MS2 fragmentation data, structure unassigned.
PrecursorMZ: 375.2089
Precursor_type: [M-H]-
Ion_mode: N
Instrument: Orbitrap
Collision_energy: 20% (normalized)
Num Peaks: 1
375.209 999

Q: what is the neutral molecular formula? C21H29FN2O3. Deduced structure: C1(C(=O)NC2(c3ccc(F)cc3)CCOCC2)CCN(C(=O)C(C)C)CC1.
